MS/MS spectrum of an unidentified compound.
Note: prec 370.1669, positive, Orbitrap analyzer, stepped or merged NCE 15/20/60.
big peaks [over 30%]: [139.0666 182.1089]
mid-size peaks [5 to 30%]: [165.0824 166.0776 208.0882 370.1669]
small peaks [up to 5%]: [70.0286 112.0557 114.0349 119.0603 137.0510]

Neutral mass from [M+H]+: 370.1669 - 1.0073 = 369.1596 Da.
Of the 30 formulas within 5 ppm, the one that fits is C19H20FN5O2 (-1.3 ppm, RDBE 12).
Interpreting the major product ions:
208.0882 C10H11FN3O+, loss of C9H10N2O
182.1089 C9H13FN3+, loss of C10H8N2O2
166.0776 C8H9FN3+, loss of C11H12N2O2
165.0824 C9H10FN2+, loss of C10H11N3O2
139.0666 C7H8FN2+, loss of C12H13N3O2
70.0286 C3H4NO+, loss of C16H17FN4O
Verdict: O=C1NCCc2ccc(NC(=O)N3CCN(c4ncccc4F)CC3)cc21 (formula C19H20FN5O2).
